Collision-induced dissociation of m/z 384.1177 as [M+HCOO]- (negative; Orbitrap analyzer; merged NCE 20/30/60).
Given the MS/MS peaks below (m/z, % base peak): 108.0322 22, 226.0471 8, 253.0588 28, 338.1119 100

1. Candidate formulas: C16H16F3N3O2 (+0.1 ppm), C11H22FN5O2S2 (-1.2 ppm), C13H26ClN3OS2 (-3.2 ppm), C12H18N7O3P (-4.1 ppm), C9H13F4N9O (+4.7 ppm); 33 CHNOPSFCl formulas within 5 ppm
2. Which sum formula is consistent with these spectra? C16H16F3N3O2
3. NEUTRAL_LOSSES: CH2O2 (formic acid from the adduct) to 338.1119
4. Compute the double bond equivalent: 9
5. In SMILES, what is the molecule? CC(N)CC(=O)Nc1ccc(Oc2ccc(C(F)(F)F)cc2)nc1
